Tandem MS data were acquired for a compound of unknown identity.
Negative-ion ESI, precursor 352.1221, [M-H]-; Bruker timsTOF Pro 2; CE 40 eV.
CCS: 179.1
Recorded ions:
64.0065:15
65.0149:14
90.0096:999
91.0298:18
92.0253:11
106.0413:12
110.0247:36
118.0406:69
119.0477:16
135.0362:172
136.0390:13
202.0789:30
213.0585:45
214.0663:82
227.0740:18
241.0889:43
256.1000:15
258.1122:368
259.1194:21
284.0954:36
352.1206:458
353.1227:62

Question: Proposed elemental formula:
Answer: C18H16FN5O2
Question: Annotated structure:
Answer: N#Cc1c(CCCNC(=O)c2ccoc2)nn(-c2ccc(F)cc2)c1N
